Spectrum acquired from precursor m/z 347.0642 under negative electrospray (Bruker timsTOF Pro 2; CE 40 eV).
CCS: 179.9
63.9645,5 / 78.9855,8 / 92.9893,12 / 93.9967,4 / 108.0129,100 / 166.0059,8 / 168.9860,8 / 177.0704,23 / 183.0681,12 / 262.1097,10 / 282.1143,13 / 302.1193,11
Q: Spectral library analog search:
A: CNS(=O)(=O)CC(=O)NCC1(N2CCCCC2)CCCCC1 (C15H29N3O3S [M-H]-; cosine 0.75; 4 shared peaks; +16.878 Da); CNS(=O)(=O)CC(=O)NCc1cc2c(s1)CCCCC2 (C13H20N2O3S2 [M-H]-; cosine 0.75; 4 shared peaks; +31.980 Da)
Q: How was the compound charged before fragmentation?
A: [M-H]-
Q: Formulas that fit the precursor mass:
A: C14H18ClFN2O3S (+1.2 ppm), C23H9FN2O (+4.6 ppm), C19H12N2O5 (-9.0 ppm); 117 CHNOPSFCl formulas within 10 ppm
Q: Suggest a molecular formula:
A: C14H18ClFN2O3S
Q: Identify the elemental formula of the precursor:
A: C14H17ClFN2O3S-
Q: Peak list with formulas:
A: 177.0704 C6H13N2O2S-; 168.9860 C8H3ClFO-; 108.0129 C2H6NO2S-
Q: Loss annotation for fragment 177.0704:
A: C8H4ClFO
Q: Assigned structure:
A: CNS(=O)(=O)CC1CCCN1C(=O)Cc1c(F)cccc1Cl
